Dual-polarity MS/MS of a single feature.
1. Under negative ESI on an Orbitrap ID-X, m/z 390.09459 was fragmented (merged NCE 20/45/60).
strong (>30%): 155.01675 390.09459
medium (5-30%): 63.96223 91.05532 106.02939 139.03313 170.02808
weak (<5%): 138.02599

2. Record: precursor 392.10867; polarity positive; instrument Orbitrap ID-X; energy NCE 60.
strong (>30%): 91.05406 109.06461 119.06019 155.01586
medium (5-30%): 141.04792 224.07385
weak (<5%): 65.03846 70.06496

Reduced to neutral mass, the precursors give 391.1019 from 390.09459 as [M-H]-, 391.1014 from 392.10867 as [M+H]+.
formula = C18H21N3O3S2
fragments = from the [M-H]- precursor, 170.02808 C7H8NO2S-, 155.01675 C7H7O2S-, 139.03313 C6H7N2S-, 91.05532 C7H7-, 63.96223 O2S-
smiles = Cc1ccc(S(=O)(=O)N2CCCC2C(=O)Nc2nc3c(s2)CCC3)cc1
